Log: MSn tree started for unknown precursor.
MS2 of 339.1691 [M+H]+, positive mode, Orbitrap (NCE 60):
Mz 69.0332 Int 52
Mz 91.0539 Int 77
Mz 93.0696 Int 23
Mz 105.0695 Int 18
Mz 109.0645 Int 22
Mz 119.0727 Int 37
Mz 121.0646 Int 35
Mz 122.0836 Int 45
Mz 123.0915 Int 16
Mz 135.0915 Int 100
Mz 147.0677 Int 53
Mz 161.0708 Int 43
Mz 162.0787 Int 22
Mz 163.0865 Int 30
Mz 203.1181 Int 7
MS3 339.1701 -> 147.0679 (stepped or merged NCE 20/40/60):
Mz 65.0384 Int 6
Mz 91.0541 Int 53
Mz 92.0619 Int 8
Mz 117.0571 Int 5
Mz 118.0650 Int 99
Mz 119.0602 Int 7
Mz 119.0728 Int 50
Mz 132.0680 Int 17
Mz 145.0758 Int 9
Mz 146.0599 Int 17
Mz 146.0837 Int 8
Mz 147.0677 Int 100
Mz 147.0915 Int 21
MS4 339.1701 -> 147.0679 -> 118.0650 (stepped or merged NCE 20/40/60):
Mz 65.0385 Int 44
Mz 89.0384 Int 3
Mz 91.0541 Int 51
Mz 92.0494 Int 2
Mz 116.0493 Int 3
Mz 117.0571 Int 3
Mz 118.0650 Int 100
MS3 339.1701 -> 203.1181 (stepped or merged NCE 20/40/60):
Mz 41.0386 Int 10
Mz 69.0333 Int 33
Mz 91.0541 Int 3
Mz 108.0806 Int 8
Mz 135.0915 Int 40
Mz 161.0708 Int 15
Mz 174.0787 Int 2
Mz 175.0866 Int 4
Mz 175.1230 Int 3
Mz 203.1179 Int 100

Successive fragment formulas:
C20H23N2O3+ -(C11H14NO2)-> C9H9NO+ -(CHO)-> C8H8N+
C20H23N2O3+ -(C8H8O2)-> C12H15N2O+
Question: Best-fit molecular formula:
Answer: C20H22N2O3
Question: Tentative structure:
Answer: Cc1ccc(NC(=O)COc2ccccc2C)cc1NC(=O)C1CC1
Question: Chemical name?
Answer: N-(2-methyl-5-{[(2-methylphenoxy)acetyl]amino}phenyl)cyclopropanecarboxamide
